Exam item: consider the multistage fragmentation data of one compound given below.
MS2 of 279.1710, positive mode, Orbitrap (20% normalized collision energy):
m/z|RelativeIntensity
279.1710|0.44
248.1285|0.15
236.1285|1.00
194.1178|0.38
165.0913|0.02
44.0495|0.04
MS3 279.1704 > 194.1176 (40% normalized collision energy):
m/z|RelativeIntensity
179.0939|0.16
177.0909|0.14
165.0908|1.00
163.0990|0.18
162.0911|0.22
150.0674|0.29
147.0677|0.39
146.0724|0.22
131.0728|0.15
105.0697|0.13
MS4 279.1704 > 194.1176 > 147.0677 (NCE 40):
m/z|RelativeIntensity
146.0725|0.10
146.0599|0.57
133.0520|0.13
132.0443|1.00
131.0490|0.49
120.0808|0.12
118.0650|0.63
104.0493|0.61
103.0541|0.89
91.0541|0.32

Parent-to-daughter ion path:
C15H23N2O3+ -(C4H7NO)-> C11H16NO2+ -(C2H7O)-> C9H9NO+
Q: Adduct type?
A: [M+H]+
Q: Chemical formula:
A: C15H22N2O3
Q: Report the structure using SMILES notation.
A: CNCCC(=O)N1CCc2cc(OC)c(OC)cc2C1
